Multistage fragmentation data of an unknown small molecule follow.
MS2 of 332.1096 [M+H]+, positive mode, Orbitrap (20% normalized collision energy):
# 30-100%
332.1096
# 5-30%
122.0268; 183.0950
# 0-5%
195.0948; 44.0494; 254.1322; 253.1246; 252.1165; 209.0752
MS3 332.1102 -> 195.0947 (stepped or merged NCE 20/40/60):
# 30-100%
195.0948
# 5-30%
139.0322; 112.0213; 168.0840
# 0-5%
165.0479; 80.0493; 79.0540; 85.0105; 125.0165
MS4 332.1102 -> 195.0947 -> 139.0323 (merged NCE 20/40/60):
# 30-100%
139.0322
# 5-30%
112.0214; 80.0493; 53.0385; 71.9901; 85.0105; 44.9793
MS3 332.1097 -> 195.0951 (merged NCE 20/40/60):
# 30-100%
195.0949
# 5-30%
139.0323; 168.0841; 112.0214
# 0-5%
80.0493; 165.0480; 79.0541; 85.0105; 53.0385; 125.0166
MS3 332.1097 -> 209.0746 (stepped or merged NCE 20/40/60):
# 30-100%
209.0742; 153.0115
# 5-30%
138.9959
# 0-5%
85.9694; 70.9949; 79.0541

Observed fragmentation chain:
C13H22N3O3S2+ -(C3H7NO3S)-> C10H15N2S+ -(C4H8)-> C6H7N2S+
C13H22N3O3S2+ -(C3H9NO2S)-> C10H13N2OS+
{"formula": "C13H21N3O3S2", "smiles": "CCC1CCc2nc(NC(=O)CN(C)S(C)(=O)=O)sc2C1"}
